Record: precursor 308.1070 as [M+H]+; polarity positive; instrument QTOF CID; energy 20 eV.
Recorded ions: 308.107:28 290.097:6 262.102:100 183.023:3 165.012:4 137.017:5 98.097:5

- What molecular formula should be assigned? C14H17N3O3S
- Which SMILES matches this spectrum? O=C(Cc1cn2ccsc2n1)NC1(C(=O)O)CCCCC1
- Putative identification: 1-(2-{imidazo[2,1-b][1,3]thiazol-6-yl}acetamido)cyclohexane-1-carboxylic acid
